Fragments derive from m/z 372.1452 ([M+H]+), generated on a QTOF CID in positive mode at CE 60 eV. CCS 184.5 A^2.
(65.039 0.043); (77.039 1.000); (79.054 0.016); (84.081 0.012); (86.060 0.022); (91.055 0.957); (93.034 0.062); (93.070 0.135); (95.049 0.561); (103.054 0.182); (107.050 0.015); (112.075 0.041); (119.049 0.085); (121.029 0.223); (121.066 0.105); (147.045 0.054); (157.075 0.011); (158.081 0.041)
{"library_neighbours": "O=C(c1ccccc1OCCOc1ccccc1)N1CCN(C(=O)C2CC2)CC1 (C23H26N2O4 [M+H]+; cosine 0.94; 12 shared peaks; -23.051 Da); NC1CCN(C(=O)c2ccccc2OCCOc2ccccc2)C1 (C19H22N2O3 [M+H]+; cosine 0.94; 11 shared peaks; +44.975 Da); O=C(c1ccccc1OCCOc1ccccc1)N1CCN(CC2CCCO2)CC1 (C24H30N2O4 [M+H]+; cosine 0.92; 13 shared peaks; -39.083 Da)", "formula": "C20H21NO6", "fragments": "95.049 C6H7O+, 91.055 C7H7+, 77.039 C6H5+", "diagnostic_ions": "77.039 = phenyl", "smiles": "O=C(O)C1CN(C(=O)c2ccccc2OCCOc2ccccc2)CCO1"}
